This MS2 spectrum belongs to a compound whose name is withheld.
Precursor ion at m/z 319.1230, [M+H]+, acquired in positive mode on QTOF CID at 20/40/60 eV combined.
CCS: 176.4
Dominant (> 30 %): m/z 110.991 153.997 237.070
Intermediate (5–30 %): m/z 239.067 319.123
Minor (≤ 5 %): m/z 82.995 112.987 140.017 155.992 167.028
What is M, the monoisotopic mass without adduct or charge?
318.1150
For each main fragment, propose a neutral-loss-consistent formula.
237.070 C11H13N2O2S+; 155.992 C9H2NS+; 153.997 C6H4NO2S+; 110.991 C5H3OS+; 82.995 C4H3S+
The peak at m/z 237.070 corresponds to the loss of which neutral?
C4H6N2
Formula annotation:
C15H18N4O2S
Rings/DBs:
9
Functional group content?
amide; pyrrolidine; thiophene; pyrazole
SMILES:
Cc1cnn(CC2CCCN2C(=O)c2ccc(C(N)=O)s2)c1
